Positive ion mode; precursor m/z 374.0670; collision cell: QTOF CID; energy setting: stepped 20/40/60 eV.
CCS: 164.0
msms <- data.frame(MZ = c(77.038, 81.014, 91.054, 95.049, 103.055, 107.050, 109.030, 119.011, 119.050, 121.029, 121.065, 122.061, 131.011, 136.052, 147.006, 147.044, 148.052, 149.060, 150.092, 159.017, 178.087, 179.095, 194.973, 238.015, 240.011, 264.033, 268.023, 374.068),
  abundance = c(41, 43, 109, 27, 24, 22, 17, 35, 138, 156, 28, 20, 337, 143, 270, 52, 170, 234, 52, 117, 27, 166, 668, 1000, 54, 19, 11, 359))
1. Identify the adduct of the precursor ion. [M+H]+
2. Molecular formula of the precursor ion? C16H15F3NO4S+
3. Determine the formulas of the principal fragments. 238.015 C8H7F3NO2S+; 194.973 C6H2F3O2S+; 149.060 C9H9O2+; 148.052 C9H8O2+; 136.052 C8H8O2+; 131.011 C6H2F3+; 121.029 C7H5O2+; 91.054 C7H7+
4. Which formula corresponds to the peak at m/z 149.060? C9H9O2+
5. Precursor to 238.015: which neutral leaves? C8H8O2
6. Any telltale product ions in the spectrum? 77.038 = phenyl
7. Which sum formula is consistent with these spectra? C16H14F3NO4S
8. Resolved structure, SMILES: CN(CC1COc2ccccc2O1)S(=O)(=O)c1ccc(F)c(F)c1F
9. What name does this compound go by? N-[(2,3-dihydro-1,4-benzodioxin-2-yl)methyl]-2,3,4-trifluoro-N-methylbenzene-1-sulfonamide
